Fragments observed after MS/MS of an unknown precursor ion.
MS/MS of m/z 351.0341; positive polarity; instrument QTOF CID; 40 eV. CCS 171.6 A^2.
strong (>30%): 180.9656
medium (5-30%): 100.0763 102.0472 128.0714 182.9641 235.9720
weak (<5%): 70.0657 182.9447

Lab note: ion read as [M+H]+, so M = 351.0341 - 1.0073 = 350.0268 Da.
Elemental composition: C15H15BrN2O3, +0.6 ppm, RDBE 9.
Proposed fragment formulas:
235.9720 C10H7BrNO+, loss of C5H9NO2
128.0714 C6H10NO2+, loss of C9H6BrNO
100.0763 C5H10NO+, loss of C10H6BrNO2
Rough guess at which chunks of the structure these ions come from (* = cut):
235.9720 *Cc1ncc(-c2ccccc2Br)o1
128.0714 *CN1CCCC1C(=O)O
100.0763 *C(=O)C1CCCN1*
Conclusion: 1-{[5-(2-bromophenyl)-1,3-oxazol-2-yl]methyl}pyrrolidine-2-carboxylic acid, C15H15BrN2O3, O=C(O)C1CCCN1Cc1ncc(-c2ccccc2Br)o1.
